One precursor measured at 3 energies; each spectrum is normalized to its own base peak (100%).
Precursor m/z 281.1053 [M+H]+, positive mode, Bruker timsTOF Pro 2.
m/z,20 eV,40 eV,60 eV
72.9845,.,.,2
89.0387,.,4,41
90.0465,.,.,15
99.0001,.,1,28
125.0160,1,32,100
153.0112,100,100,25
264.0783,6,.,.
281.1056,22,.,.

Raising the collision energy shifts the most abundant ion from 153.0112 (C8H6ClO+) to 125.0160 (C7H6Cl+).
1. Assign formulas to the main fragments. 153.0112 C8H6ClO+; 125.0160 C7H6Cl+; 90.0465 C7H6+; 89.0387 C7H5+
2. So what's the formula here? C14H17ClN2O2
3. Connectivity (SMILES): Cc1ccc(C(=O)N2CC(C)C(C(N)=O)C2)c(Cl)c1
